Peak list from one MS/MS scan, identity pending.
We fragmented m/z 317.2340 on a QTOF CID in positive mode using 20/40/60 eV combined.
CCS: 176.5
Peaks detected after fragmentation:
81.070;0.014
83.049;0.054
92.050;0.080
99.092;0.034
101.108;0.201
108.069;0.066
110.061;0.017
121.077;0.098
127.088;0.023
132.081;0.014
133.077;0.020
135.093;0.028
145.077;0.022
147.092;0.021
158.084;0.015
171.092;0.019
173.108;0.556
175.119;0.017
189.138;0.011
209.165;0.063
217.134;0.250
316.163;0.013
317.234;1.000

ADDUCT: [M+H]+
FORMULA: C18H28N4O
SMILES: Cc1cccc(N2CCC(CC(=O)N3CCN(C)CC3)CC2)n1
